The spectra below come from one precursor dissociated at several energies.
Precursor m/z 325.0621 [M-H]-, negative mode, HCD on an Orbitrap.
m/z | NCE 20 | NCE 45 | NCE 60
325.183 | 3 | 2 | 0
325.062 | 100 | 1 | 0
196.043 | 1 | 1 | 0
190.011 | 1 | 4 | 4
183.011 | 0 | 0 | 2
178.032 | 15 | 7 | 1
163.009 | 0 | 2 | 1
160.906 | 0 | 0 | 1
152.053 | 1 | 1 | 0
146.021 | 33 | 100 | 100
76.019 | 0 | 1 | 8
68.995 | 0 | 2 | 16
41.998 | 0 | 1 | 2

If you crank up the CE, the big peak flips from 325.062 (C15H12F3N2OS-) to 146.021 (C6H3F3N-).
- Which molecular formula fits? C15H13F3N2OS
- Top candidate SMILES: O=C(NCC1(c2ccsc2)CC1)c1ccc(C(F)(F)F)nc1
